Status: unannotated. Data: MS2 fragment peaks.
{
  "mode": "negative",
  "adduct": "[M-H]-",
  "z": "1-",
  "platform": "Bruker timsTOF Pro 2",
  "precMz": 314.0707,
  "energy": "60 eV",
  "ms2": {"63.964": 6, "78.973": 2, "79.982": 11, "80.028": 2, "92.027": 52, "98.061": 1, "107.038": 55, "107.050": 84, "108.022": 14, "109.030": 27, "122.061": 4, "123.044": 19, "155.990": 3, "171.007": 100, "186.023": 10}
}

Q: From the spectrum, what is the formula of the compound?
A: C13H17NO6S
Q: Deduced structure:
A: COc1cccc(S(=O)(=O)N2CCC(OC)(C(=O)O)C2)c1
Q: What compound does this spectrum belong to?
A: 3-methoxy-1-(3-methoxybenzenesulfonyl)pyrrolidine-3-carboxylic acid
